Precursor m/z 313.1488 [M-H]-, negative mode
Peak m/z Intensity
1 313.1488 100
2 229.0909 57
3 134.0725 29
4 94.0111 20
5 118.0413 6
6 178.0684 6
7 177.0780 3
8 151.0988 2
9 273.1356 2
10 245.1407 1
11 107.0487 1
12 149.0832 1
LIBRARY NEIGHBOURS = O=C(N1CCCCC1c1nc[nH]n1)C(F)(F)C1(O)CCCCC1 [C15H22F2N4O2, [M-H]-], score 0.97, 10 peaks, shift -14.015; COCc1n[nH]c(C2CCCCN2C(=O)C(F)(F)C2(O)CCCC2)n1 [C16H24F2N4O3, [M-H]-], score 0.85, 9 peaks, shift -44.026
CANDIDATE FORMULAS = C13H27FO5S (-0.8 ppm), C14H20F2N4O2 (+2.1 ppm), C12H26O9 (-5.1 ppm); 32 CHNOPSFCl formulas within 10 ppm
FORMULA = C14H20F2N4O2
FRAGMENTS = 229.0909 C9H11F2N4O-, 178.0684 C7H10F2NO2-, 134.0725 C7H8N3-, 118.0413 C6H4N3-, 94.0111 C2H2F2NO-
GROUPS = amide, alcohol, piperidine
SMILES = C1CCN(C(=O)C(F)(F)C2(O)CCCC2)C(c2nc[nH]n2)C1
INSTRUMENT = Bruker timsTOF Pro 2
COLLISION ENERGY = stepped 20/40/60 eV
CCS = 166.2
